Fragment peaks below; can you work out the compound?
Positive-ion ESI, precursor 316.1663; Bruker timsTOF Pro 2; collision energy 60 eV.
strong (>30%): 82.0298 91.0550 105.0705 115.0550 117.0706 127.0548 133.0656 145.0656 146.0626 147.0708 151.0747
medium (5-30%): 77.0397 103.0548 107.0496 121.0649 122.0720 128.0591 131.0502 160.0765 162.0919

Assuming [M+H]+, what neutral mass results? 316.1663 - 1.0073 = 315.1590 Da.
My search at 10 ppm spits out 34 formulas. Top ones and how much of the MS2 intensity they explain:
C10H21N9OS +0.1 ppm, 84%
C8H23FN7O3P +2.0 ppm, 77%
C17H21N3O3 +2.3 ppm, 90%
C11H22N7O2P +5.6 ppm, 77%
C10H18FN9O2 +7.2 ppm, 86%
Chosen: C17H21N3O3. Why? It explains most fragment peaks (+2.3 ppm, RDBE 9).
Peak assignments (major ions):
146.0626 C9H8NO+, loss of C8H14N2O2
145.0656 C10H9O+, loss of C7H13N3O2
133.0656 C9H9O+, loss of C8H13N3O2
127.0548 C10H7+, loss of C7H15N3O3
117.0706 C9H9+, loss of C8H13N3O3
115.0550 C9H7+, loss of C8H15N3O3
105.0705 C8H9+, loss of C9H13N3O3
Putative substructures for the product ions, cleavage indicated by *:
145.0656 *CCc1ccc(O)cc1CC*
The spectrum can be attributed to 3-[6-methoxy-2-(methoxymethyl)pyrimidin-4-yl]-2,3,4,5-tetrahydro-1H-3-benzazepin-7-ol, C17H21N3O3, COCc1nc(OC)cc(N2CCc3ccc(O)cc3CC2)n1.
